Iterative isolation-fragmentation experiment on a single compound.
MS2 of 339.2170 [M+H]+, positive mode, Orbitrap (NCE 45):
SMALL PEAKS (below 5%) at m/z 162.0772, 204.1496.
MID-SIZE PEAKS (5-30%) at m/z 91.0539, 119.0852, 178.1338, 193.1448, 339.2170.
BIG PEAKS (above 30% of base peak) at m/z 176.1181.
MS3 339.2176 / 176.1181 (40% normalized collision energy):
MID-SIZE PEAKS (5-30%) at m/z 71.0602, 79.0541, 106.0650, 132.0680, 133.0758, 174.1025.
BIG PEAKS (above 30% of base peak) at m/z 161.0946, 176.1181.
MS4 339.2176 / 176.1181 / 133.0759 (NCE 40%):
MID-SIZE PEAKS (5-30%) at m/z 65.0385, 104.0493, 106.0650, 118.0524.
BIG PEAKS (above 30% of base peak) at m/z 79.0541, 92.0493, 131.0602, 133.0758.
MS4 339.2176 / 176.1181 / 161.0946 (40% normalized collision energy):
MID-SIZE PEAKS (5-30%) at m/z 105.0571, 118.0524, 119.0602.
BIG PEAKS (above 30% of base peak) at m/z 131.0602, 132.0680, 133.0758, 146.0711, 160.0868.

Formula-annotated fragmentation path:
C20H27N4O+, minus C10H13NO gives C10H14N3+, minus C2H5N gives C8H9N2+
C20H27N4O+, minus C10H13NO gives C10H14N3+, minus CH3 gives C9H11N3+
1. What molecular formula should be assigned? C20H26N4O
2. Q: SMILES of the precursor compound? CCC(C(=O)NC1CCc2nc(N(C)C)ncc2C1)c1ccccc1
